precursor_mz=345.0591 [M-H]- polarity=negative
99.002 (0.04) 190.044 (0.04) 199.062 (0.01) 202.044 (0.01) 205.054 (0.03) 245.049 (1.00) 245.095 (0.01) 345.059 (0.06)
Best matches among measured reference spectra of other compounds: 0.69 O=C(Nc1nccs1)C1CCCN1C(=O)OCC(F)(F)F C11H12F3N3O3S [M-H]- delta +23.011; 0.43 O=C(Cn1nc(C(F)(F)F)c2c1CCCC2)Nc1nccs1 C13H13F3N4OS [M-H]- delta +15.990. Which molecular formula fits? C14H14N6OS2. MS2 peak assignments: 245.049 C11H9N4OS-; 190.044 C9H8N3S-; 99.002 C3H3N2S-. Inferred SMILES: Cc1ccc(-c2nnc(SCC(=O)Nc3nccs3)n2N)cc1. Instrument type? Orbitrap ID-X. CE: 20% (normalized).
